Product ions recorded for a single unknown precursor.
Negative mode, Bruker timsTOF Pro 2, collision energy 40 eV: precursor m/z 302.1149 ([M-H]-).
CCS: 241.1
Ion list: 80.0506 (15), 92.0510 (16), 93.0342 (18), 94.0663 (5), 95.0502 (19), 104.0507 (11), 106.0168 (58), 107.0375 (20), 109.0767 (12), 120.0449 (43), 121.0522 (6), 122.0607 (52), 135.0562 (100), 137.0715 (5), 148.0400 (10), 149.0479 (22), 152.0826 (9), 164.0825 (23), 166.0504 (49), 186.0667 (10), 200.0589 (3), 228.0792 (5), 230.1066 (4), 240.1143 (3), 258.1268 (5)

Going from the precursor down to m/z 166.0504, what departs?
C7H8N2O
Chemical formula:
C15H17N3O4
What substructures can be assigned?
carboxylic acid; amide; furan; pyrazole
What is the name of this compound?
5-[2-(1-ethyl-1H-pyrazol-4-yl)acetyl]-4H,5H,6H,7H-furo[3,2-c]pyridine-4-carboxylic acid
SMILES:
CCn1cc(CC(=O)N2CCc3occc3C2C(=O)O)cn1
